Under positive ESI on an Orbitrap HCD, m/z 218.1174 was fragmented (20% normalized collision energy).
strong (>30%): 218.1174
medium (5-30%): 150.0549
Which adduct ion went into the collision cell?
[M+H]+
Candidate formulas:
C13H15NO2 (-0.7 ppm), C8H16ClN5 (+3.2 ppm), C6H15N7S (-3.9 ppm)
So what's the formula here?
C13H15NO2
Which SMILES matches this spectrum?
O=C(O)C1(c2cccnc2)CC2(CCC2)C1
